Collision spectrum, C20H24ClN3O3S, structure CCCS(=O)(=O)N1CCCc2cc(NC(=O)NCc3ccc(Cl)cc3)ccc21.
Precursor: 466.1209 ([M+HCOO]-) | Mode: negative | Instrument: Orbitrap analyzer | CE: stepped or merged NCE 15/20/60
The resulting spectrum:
strong (>30%): 107.0165 63.9618
medium (5-30%): 420.1153
weak (<5%): 64.9696 44.9976 312.0902 145.0764
